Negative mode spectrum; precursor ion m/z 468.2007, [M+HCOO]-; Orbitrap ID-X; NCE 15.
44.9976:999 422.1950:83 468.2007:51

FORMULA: C21H25N7O3
FRAGMENTS: 422.1950 C21H24N7O3-
SMILES: COc1ccc(CNC(=O)N2CC3CN(c4ccc5nncn5n4)CC3C2)cc1OC
